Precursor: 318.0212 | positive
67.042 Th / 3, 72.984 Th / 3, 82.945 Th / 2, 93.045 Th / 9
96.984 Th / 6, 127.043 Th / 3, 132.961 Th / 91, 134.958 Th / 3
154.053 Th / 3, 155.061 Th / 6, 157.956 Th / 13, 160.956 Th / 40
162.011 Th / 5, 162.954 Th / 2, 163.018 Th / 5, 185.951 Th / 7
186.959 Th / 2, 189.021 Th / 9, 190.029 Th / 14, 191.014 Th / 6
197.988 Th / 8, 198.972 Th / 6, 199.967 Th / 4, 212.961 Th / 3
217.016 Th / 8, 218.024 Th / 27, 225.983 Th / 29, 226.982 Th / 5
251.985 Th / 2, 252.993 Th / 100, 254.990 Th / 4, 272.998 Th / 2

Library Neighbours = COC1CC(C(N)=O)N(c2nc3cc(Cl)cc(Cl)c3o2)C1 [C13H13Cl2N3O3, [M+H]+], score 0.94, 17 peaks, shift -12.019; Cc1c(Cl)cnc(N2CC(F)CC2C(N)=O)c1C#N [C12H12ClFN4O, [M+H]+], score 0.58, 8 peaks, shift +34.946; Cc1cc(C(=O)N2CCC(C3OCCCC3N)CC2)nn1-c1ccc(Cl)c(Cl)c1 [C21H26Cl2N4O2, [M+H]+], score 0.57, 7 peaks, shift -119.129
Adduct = [M+H]+
Candidate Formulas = C11HF6N5 (+1.0 ppm), C12H10Cl2FN3O2 (+1.6 ppm), C10H6ClF6N3 (-4.8 ppm), C13H5ClFN5O2 (+7.4 ppm); 76 CHNOPSFCl formulas within 10 ppm
Formula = C12H10Cl2FN3O2
Fragments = 252.993 C11H7Cl2N2O+, 157.956 C6H2Cl2N+, 93.045 C5H5N2+
Rdbe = 8
Smiles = NC(=O)C1CC(F)CN1c1nc2cc(Cl)cc(Cl)c2o1
Instrument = Bruker timsTOF Pro 2
Collision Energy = 60 eV
Ccs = 167.4
